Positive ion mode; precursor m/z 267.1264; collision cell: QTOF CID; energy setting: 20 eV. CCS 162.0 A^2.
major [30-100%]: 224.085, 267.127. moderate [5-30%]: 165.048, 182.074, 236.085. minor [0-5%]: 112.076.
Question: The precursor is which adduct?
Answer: [M+H]+
Question: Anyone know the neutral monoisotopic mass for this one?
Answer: 266.1186
Question: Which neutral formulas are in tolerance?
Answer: C14H19ClN2O (+2.0 ppm), C12H23FOS2 (+6.3 ppm), C9H16F6N2 (-9.9 ppm); 18 CHNOPSFCl formulas within 10 ppm
Question: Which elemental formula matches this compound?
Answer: C14H19ClN2O
Question: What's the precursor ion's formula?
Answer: C14H20ClN2O+
Question: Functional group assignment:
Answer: amide; secondary amine; benzene ring; pyrrolidine; aryl chloride
Question: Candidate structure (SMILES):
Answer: CNCCC(=O)N1CCCC1c1ccccc1Cl
